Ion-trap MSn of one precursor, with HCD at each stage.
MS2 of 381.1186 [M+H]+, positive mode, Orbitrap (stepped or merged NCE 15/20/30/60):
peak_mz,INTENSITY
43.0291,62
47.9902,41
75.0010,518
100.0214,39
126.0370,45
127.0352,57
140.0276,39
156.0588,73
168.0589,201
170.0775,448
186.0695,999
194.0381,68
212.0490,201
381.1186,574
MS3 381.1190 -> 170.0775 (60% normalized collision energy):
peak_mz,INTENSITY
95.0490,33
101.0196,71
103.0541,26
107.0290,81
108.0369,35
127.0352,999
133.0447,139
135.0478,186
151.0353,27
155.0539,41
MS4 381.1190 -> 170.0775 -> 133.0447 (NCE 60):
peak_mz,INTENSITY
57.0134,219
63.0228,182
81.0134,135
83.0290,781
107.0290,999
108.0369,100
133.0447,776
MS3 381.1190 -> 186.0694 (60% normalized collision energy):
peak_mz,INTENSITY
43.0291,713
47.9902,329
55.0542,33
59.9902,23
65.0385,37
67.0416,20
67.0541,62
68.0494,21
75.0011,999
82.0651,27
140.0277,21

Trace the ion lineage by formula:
C17H19F2N4O2S+ -(C8H9N3O2S)-> C9H10F2N+ -(FH4N)-> C9H6F+
C17H19F2N4O2S+ -(C10H7F2NO)-> C7H12N3OS+
formula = C17H18F2N4O2S
smiles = O=C(Nc1nnc(C2CCOCC2)s1)NC1CC1c1c(F)cccc1F
